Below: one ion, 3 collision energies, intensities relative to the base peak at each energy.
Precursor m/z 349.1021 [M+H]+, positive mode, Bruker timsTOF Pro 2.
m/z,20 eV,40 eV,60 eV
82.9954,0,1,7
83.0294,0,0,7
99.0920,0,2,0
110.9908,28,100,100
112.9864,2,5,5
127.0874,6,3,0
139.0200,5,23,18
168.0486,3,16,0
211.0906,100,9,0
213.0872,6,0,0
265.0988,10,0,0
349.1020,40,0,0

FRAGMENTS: 265.0988 C13H14FN2O3+; 139.0200 C7H4FO2+
FORMULA: C17H17FN2O3S
NAME: 3-fluoro-2-[4-(thiophene-2-carbonyl)-1,4-diazepane-1-carbonyl]phenol
SMILES: O=C(c1cccs1)N1CCCN(C(=O)c2c(O)cccc2F)CC1
